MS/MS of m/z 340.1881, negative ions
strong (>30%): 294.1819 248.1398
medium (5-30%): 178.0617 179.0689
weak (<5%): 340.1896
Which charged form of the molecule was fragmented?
[M+HCOO]-
Top-ranked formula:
C15H25N3O3
Major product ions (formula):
294.1819 C15H24N3O3-; 248.1398 C13H18N3O2-; 178.0617 C8H8N3O2-
Annotated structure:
CCOC1CC(O)(CNC(=O)c2cnn(CC)c2)C1(C)C
Proper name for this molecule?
N-[(3-ethoxy-1-hydroxy-2,2-dimethylcyclobutyl)methyl]-1-ethyl-1H-pyrazole-4-carboxamide
Which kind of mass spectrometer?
Bruker timsTOF Pro 2
Which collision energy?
20 eV
CCS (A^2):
198.2
